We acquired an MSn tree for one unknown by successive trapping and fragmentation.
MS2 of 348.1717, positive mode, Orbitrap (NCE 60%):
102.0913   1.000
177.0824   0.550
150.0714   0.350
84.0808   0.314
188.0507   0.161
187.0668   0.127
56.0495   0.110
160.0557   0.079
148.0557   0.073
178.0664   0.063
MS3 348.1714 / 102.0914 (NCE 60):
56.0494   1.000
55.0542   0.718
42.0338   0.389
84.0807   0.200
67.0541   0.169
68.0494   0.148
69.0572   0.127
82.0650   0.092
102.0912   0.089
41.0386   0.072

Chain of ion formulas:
C18H23FN3O3+, minus C13H11FN2O2 gives C5H12NO+
{"adduct": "[M+H]+", "formula": "C18H22FN3O3", "smiles": "CC(=O)NC(Cc1c[nH]c2cc(F)ccc12)C(=O)N1CCC(CO)C1"}
